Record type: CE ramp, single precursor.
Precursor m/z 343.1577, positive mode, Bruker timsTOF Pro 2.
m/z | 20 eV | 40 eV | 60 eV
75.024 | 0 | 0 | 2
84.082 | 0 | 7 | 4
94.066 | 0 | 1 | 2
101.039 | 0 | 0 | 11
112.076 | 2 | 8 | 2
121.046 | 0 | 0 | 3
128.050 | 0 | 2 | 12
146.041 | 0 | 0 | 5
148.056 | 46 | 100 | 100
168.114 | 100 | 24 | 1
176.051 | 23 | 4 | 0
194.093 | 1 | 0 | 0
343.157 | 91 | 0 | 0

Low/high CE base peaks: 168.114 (C8H14N3O+) / 148.056 (C9H7FN+).
1. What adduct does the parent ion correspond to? [M+H]+
2. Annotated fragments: 176.051 C10H7FNO+, 168.114 C8H14N3O+, 148.056 C9H7FN+, 128.050 C9H6N+
3. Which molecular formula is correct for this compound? C18H19FN4O2
4. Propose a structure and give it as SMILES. Cc1noc(C2CCN(C(=O)Cc3c[nH]c4cc(F)ccc34)CC2)n1
